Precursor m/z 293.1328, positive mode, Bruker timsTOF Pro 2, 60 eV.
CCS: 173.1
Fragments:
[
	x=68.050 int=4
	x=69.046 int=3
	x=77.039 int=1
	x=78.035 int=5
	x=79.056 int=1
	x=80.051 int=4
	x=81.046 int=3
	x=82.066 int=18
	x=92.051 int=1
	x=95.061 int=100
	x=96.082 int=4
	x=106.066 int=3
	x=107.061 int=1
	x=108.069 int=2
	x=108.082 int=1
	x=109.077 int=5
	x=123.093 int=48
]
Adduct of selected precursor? [M+H]+
Provide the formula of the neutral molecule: C15H20N2O2S
Assign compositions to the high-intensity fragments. 123.093 C7H11N2+; 95.061 C5H7N2+; 78.035 C5H4N+
Write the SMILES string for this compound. c1c(S(=O)(=O)CCc2cnn(CC)c2)ccc(C)c1C
